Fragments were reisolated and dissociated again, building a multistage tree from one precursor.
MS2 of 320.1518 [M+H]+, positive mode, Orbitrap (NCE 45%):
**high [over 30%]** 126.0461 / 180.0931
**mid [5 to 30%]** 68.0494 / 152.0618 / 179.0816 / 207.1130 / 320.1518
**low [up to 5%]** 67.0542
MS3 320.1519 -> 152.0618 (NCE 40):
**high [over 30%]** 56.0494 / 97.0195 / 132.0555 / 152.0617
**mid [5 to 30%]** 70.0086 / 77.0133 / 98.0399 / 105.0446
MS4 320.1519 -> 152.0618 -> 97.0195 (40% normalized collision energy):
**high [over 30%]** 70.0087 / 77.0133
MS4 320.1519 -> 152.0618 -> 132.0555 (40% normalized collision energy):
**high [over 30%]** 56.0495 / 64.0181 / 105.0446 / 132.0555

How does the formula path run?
C15H19FN5O2+ -(C8H12N2O2)-> C7H7FN3+ -(C3H5N)-> C4H2FN2+
C15H19FN5O2+ -(C8H12N2O2)-> C7H7FN3+ -(FH)-> C7H6N3+
- Composition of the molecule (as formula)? C15H18FN5O2
- Top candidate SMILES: C1CC1N1C(=O)CN(C2CCN(c3ncncc3F)CC2)C1=O
